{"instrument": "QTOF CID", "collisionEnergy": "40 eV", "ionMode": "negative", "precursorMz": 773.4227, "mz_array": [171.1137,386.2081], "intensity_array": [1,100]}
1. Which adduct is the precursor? [2M-H]-
2. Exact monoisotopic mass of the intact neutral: 387.2158
3. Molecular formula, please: C21H29N3O4
4. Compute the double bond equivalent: 9
5. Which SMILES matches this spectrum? Cc1cccc(N2CC(C(=O)N3CCC(N(C)CC(=O)O)CC3)CC2=O)c1C
6. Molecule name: 2-({1-[1-(2,3-dimethylphenyl)-5-oxopyrrolidine-3-carbonyl]piperidin-4-yl}(methyl)amino)acetic acid
